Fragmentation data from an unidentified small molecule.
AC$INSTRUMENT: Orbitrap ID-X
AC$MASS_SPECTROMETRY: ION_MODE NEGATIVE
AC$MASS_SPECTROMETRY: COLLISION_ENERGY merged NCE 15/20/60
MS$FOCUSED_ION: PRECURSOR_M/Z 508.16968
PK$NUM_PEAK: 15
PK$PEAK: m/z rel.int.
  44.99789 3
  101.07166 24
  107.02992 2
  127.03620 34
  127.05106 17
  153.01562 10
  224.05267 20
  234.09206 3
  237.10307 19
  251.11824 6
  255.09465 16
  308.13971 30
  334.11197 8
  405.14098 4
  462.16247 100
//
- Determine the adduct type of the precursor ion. [M+HCOO]-
- So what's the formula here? C26H23F2N3O3
- SMILES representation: CC(NC(=O)Cc1cc(F)cc(F)c1)C(=O)NC1C(=O)N(C)c2ccccc2-c2ccccc21
